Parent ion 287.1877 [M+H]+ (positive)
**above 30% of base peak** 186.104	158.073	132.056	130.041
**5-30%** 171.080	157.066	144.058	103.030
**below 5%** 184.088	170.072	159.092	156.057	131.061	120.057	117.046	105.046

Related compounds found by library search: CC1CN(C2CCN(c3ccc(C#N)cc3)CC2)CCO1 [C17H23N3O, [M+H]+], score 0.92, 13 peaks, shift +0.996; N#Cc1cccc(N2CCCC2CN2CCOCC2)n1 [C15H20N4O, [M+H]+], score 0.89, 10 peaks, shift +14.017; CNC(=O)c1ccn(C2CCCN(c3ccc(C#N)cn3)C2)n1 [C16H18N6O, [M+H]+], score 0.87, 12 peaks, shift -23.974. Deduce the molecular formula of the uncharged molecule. C16H22N4O. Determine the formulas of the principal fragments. 186.104 C11H12N3+; 184.088 C11H10N3+; 170.072 C10H8N3+; 158.073 C9H8N3+; 144.058 C8H6N3+; 132.056 C7H6N3+; 130.041 C7H4N3+; 103.030 C6H3N2+. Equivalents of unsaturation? 8. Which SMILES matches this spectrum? CC1CN(C2CCN(c3ccc(C#N)nc3)CC2)CCO1. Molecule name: 5-[4-(2-methylmorpholin-4-yl)piperidin-1-yl]pyridine-2-carbonitrile. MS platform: Bruker timsTOF Pro 2. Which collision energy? 40 eV. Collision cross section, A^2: 176.4.
